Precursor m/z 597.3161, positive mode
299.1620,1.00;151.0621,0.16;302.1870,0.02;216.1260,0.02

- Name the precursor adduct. [2M+H]+
- Elemental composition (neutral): C15H18N6O
- Annotated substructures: amide; pyridine
- Deduced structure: O=C(c1nc2n(n1)CCCN2)N(Cc1cccnc1)C1CC1
- Instrument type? Bruker timsTOF Pro 2
- Which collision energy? 40 eV
- Collision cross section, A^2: 230.1
